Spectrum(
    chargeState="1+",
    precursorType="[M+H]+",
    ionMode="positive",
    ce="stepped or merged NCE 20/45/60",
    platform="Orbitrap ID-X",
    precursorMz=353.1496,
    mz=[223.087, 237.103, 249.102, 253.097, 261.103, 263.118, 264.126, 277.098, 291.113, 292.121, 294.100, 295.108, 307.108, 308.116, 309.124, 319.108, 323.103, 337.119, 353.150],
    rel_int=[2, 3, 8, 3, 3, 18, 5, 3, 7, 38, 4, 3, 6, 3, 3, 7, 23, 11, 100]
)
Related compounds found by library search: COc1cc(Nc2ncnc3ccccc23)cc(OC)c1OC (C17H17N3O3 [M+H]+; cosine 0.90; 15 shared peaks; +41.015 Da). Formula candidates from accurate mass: C20H20N2O4 (0.0 ppm), C18H22F2N2OS (+0.7 ppm), C20H26ClFS (-1.3 ppm), C16H27F2O2PS (-4.0 ppm), C13H22F6N2S (+4.4 ppm); 38 CHNOPSFCl formulas within 5 ppm. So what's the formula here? C20H20N2O4. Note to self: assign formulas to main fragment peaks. 337.119 C19H17N2O4+; 323.103 C18H15N2O4+; 319.108 C19H15N2O3+; 307.108 C18H15N2O3+; 292.121 C18H16N2O2+; 291.113 C18H15N2O2+; 264.126 C17H16N2O+; 263.118 C17H15N2O+. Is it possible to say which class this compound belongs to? Pyridines and derivatives / Phenylpyridines. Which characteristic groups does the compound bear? phenol; methoxy; benzene ring; pyridine. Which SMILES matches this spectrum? COc1cc(-c2cc(-c3cccc(O)c3)cnc2N)cc(OC)c1OC.
